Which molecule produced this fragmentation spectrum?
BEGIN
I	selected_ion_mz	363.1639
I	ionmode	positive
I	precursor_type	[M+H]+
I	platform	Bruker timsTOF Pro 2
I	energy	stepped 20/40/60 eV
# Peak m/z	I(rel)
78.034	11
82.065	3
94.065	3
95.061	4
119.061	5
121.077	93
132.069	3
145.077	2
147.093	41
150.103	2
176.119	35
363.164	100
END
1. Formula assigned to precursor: C18H21F2N4O2+
2. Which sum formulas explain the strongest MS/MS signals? 78.034 C5H4N+
3. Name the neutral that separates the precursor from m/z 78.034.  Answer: C13H17F2N3O2
4. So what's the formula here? C18H20F2N4O2
5. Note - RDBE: 10
6. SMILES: O=C(CN1CCN(c2ccccn2)CC1)Nc1ccccc1OC(F)F
7. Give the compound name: N-[2-(difluoromethoxy)phenyl]-2-[4-(pyridin-2-yl)piperazin-1-yl]acetamide
